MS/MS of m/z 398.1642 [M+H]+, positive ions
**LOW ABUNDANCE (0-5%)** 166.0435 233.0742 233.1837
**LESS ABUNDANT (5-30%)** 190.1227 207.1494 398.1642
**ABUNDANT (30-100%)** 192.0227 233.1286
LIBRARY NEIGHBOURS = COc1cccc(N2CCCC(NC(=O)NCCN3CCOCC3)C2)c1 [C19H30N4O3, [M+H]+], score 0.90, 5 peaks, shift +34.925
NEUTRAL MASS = 397.1572
CANDIDATE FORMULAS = C20H23N5O2S (-0.8 ppm), C17H21F2N5O4 (+1.9 ppm), C14H25ClF5N3O2 (+3.5 ppm); 53 CHNOPSFCl formulas within 5 ppm
FORMULA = C20H23N5O2S
PRECURSOR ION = C20H24N5O2S+
FRAGMENTS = 233.1286 C13H17N2O2+, 192.0227 C8H6N3OS+, 190.1227 C12H16NO+
SMILES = CNc1c(C(=O)NCCc2ccccc2N2CCOCC2)sc2nccnc12
INSTRUMENT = Orbitrap ID-X
COLLISION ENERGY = 20% (normalized)
